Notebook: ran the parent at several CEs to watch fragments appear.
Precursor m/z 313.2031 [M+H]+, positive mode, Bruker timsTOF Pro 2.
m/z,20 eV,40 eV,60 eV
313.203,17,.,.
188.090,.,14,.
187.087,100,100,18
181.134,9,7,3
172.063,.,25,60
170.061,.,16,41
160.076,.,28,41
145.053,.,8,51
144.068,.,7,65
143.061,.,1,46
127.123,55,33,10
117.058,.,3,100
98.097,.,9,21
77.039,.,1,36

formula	C18H24N4O
smiles	O(C)c1ccc(-c2n[nH]cc2CN2CCN(C3CC3)CC2)cc1
